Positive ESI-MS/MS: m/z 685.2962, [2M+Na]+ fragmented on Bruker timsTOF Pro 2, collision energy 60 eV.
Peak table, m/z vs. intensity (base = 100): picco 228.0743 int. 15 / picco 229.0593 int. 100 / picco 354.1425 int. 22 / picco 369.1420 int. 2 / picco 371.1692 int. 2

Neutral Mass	331.1532
Formula	C17H21N3O4
Fragments	354.1425 C17H21N3NaO4+, 228.0743 C10H11N3NaO2+
Name	1-[2-(3-methyl-2-oxo-2,3-dihydro-1H-1,3-benzodiazol-1-yl)acetamido]cyclohexane-1-carboxylic acid
Smiles	C(=O)(Cn1c(=O)n(C)c2ccccc21)NC1(C(=O)O)CCCCC1
